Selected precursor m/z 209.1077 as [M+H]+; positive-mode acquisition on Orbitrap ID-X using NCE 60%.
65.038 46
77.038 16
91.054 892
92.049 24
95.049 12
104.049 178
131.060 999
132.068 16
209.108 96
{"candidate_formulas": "C14H12N2 (+1.8 ppm), C11H13FN2O (-3.7 ppm), C6H16N4O2S (+4.9 ppm)", "formula": "C14H12N2", "neutral_losses": "C6H6 (benzene) to 131.060", "smiles": "c1ccc(Cc2nc3ccccc3[nH]2)cc1", "name": "Bendazol", "reported_from": "Illicium verum"}
